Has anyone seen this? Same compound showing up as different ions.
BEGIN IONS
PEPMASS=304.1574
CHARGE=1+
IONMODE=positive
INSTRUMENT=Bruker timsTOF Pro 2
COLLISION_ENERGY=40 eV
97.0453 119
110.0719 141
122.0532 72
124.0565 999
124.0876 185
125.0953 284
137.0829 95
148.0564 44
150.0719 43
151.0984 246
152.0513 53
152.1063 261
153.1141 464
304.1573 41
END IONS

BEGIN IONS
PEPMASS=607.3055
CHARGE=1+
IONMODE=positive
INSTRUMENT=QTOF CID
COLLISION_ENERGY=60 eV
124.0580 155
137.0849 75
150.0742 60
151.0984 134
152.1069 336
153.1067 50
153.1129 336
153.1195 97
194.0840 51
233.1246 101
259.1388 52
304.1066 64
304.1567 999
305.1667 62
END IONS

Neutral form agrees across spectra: 303.1501 from 304.1574 as [M+H]+, 303.1491 from 607.3055 as [2M+H]+.
{"formula": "C15H18FN5O", "fragments": "from the [2M+H]+ precursor, 304.1567 C15H19FN5O+, 153.1129 C7H13N4+", "smiles": "CCc1nnc2n1CCN(C(C(N)=O)c1ccc(F)cc1)C2"}
